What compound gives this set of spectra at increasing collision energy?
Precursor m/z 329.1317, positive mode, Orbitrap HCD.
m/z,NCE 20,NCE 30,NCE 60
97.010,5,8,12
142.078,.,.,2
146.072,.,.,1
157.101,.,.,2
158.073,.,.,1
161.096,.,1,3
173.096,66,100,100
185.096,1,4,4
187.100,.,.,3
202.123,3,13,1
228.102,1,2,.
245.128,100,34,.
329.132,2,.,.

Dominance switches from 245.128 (C14H17N2O2+) to 173.096 (C12H13O+) across the collision energy range.
{"adduct": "[M+H]+", "formula": "C18H20N2O2S", "smiles": "c1csc(CN2C(=O)NC3CC2(C)Oc2cc(C)c(C)cc23)c1"}
